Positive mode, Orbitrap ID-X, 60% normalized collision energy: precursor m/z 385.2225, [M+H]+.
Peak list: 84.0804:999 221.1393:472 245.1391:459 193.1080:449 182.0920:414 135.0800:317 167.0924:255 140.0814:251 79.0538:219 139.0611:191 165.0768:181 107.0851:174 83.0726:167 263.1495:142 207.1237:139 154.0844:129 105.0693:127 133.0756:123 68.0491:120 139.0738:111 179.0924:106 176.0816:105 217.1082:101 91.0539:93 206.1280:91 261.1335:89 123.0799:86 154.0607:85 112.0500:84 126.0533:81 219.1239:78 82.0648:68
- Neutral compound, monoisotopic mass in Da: 384.2161
- Write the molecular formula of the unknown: C21H28N4O3
- Functional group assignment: amide, aniline nitrogen, benzene ring, piperidine
- Structure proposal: C1CCCN(c2c(NC(=O)COc3ccc(CC)cc3)cnn(CC)c2=O)C1
- What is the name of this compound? N-[1-ETHYL-6-OXO-5-(PIPERIDIN-1-YL)-1,6-DIHYDROPYRIDAZIN-4-YL]-2-(4-ETHYLPHENOXY)ACETAMIDE
